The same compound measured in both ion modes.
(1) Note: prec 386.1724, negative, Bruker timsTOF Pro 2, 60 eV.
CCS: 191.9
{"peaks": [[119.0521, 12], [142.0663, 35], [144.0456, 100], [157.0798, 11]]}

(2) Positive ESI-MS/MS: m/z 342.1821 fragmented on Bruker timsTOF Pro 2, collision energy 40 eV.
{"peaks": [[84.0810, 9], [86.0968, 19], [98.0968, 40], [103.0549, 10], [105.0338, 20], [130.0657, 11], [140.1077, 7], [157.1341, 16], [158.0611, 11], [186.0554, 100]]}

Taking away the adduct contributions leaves 341.1742 from 386.1724 as [M+HCOO]-; 341.1748 from 342.1821 as [M+H]+.
Formula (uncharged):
C19H23N3O3
Assign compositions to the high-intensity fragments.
from the [M+HCOO]- precursor, 144.0456 C9H6NO-, 142.0663 C10H8N-
Output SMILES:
c1c(CC(=O)N2CCCCCNC(=O)CC2)noc1-c1ccccc1
